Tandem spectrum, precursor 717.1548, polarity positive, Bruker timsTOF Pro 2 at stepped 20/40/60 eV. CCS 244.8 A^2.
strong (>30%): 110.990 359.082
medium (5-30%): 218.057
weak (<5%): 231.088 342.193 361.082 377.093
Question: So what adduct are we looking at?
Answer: [2M+H]+
Question: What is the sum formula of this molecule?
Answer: C16H14N4O4S
Question: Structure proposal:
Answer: CNC(=O)c1cccc(NC(=O)Cn2nc(-c3cccs3)oc2=O)c1
